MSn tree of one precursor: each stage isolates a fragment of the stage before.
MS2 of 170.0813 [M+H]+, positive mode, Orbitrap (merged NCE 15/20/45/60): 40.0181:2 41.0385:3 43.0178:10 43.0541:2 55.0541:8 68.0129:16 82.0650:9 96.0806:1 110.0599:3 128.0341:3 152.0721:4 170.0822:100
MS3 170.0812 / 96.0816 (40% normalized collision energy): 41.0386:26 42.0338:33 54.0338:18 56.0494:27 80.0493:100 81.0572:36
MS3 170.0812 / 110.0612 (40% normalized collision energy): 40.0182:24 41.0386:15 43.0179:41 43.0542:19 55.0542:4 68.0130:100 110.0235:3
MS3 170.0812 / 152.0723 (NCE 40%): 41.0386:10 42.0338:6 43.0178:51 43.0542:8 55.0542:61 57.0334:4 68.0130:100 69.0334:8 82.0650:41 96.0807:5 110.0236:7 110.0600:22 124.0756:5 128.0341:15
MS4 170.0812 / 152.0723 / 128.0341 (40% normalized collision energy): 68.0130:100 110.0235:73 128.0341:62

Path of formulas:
C8H12NO3+, minus C2H2O3 gives C6H10N+
FORMULA: C8H11NO3
SMILES: Cc1oc(C(C)C)nc1C(=O)O
